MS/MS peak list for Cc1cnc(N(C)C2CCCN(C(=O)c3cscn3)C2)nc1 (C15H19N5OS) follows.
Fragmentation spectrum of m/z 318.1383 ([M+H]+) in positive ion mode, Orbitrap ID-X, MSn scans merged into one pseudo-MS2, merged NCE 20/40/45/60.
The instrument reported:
BIG PEAKS: 318.1385 195.0586 129.9955 111.9850 56.9793. MID-SIZE PEAKS: 233.1398 148.0868 141.0116 111.9962 105.0332 44.9793. SMALL PEAKS: 46.9950.
